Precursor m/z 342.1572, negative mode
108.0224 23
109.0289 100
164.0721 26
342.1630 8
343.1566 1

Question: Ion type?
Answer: [M-H]-
Question: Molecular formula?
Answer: C17H21N5O3
Question: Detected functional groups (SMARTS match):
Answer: urea, benzene ring
Question: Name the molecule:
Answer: 1-[(2,3-dihydro-1,4-benzodioxin-2-yl)methyl]-3-({5H,6H,7H,8H-[1,2,4]triazolo[4,3-a]pyridin-3-yl}methyl)urea
Question: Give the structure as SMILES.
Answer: C(=O)(NCc1nnc2n1CCCC2)NCC1COc2ccccc2O1
Question: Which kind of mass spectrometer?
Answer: Bruker timsTOF Pro 2
Question: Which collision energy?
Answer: stepped 20/40/60 eV
Question: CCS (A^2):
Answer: 187.6
